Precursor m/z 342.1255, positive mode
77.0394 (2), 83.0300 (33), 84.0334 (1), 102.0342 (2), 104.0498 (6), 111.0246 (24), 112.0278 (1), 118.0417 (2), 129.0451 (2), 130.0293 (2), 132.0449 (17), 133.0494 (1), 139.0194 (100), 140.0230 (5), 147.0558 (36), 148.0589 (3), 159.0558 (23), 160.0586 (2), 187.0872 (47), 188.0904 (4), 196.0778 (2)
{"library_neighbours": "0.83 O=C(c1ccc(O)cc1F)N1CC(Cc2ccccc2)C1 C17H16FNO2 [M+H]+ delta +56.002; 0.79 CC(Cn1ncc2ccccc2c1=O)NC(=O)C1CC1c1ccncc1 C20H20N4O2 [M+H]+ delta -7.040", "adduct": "[M+H]+", "candidate_formulas": "C18H16FN3O3 (+1.9 ppm), C12H17FN7O2P (+4.9 ppm), C26H15N (-6.5 ppm), C12H21ClFN3O5 (+8.3 ppm), C16H24NO3PS (-9.5 ppm); 65 CHNOPSFCl formulas within 10 ppm", "formula": "C18H16FN3O3", "name": "4-fluoro-2-hydroxy-N-[1-(1-oxo-1,2-dihydrophthalazin-2-yl)propan-2-yl]benzamide", "smiles": "CC(Cn1ncc2ccccc2c1=O)NC(=O)c1ccc(F)cc1O", "instrument": "Bruker timsTOF Pro 2", "collision_energy": "60 eV", "ccs": "176.5"}
